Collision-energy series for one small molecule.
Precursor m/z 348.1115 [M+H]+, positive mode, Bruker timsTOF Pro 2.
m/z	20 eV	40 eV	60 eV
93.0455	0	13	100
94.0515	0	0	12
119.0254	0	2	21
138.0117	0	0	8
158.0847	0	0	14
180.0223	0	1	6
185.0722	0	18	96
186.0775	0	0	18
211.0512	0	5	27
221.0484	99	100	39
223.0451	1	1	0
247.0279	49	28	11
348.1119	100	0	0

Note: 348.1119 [C17H19ClN3O3+] is the top peak at low CE, replaced by 93.0455 [C5H5N2+] once the energy is high.
MolecularFormula:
C17H18ClN3O3
Tentative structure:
O=C(Nc1ccnc(Oc2ccccc2Cl)c1)NC1CC(CO)C1
